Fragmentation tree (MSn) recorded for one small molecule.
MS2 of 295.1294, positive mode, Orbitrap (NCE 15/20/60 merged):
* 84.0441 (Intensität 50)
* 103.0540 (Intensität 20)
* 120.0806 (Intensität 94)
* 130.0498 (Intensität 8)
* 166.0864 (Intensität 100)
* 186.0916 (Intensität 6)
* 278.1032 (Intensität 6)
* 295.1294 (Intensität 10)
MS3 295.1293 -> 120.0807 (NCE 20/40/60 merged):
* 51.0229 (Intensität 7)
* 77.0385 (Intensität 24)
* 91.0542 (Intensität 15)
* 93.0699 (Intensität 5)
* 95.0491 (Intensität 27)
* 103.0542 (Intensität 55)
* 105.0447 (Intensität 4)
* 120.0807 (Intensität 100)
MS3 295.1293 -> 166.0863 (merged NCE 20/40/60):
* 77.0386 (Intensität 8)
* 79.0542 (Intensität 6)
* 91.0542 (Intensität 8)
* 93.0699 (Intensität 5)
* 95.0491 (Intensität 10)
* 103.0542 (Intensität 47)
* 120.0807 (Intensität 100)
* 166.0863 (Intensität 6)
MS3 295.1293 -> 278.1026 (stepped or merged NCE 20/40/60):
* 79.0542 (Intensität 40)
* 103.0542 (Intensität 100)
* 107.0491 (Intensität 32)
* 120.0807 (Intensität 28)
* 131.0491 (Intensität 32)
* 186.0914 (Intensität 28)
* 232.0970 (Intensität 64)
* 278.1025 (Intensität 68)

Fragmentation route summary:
C14H19N2O5+ -(C6H9NO5)-> C8H10N+
C14H19N2O5+ -(C5H7NO3)-> C9H12NO2+
C14H19N2O5+ -(H3N)-> C14H16NO5+
Question: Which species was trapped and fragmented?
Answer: [M+H]+
Question: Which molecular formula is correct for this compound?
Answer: C14H18N2O5
Question: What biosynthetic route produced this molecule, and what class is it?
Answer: Amino acids and Peptides; Small peptides
Question: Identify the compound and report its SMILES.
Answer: NC(CCC(=O)NC(Cc1ccccc1)C(=O)O)C(=O)O
Question: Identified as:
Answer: H-gamma-glu-phe-oh
